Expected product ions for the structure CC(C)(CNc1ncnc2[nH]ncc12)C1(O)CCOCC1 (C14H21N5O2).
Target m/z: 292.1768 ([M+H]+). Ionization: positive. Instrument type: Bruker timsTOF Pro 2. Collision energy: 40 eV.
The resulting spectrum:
dominant (30-100%):
148.0623 [C6H6N5+]
intermediate (5-30%):
119.0359 [C5H3N4+], 136.0625 [C5H6N5+]
minor (0-5%):
83.0492 [C5H7O+], 135.0548, 176.0941 [C8H10N5+], 274.1667 [C14H20N5O+]
Collision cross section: 171.0
